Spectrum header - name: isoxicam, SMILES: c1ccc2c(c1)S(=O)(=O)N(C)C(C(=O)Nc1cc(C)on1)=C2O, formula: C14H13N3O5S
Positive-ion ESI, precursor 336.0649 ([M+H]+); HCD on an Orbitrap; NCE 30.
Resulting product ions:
99.0549 : 100
125.0342 : 16
153.0001 : 3
164.0162 : 2
168.9954 : 2
197.9741 : 4
210.0219 : 19
